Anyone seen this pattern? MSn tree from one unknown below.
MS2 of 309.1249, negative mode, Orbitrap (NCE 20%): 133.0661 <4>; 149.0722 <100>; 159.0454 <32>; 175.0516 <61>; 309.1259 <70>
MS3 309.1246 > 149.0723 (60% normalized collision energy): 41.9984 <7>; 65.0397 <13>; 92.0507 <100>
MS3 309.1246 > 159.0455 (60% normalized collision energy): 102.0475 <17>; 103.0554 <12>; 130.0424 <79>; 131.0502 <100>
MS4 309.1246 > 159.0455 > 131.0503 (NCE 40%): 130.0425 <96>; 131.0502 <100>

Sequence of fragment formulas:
C18H17N2O3- -(C10H8O2)-> C8H9N2O-
C18H17N2O3- -(C8H10N2O)-> C10H7O2- -(CO)-> C9H7O-
ADDUCT: [M-H]-
FORMULA: C18H18N2O3
SMILES: c1ccc(C(=O)NC)cc1NC(=O)C1CCOc2ccccc21
